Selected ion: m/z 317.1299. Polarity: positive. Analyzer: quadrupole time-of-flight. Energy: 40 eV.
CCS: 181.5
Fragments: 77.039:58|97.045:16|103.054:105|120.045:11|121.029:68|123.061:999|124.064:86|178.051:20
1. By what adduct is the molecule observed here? [M+H]+
2. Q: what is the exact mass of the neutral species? 316.1223
3. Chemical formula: C17H17FN2O3
4. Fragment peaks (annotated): 123.061 C8H8F+; 103.054 C8H7+; 77.039 C6H5+
5. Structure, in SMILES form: Cc1ccc(CNC(=O)c2ccc(OCC(N)=O)cc2)cc1F
6. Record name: 4-(carbamoylmethoxy)-N-[(3-fluoro-4-methylphenyl)methyl]benzamide
